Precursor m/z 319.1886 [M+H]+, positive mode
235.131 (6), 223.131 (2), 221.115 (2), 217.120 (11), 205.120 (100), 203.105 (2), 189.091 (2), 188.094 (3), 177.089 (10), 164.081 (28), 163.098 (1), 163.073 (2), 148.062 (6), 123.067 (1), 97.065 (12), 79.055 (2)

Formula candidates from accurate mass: C15H22N6O2 (+2.8 ppm), C9H24F2N6O4 (-4.4 ppm), C12H26ClF3N4 (+4.8 ppm), C10H23ClN10 (+5.5 ppm), C17H31ClOS (+9.1 ppm); 26 CHNOPSFCl formulas within 10 ppm. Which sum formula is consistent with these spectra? C15H22N6O2. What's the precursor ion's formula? C15H23N6O2+. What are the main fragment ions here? 235.131 C10H15N6O+; 217.120 C10H13N6+; 205.120 C9H13N6+; 177.089 C7H9N6+; 97.065 C6H9O+. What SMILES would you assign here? C1COCC2(C1)CN(c1nc(N)c3cnn(C)c3n1)CC(C)O2. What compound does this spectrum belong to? 1-methyl-6-{2-methyl-1,8-dioxa-4-azaspiro[5.5]undecan-4-yl}-1H-pyrazolo[3,4-d]pyrimidin-4-amine. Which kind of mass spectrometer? Bruker timsTOF Pro 2. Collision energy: 40 eV. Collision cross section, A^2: 174.2.
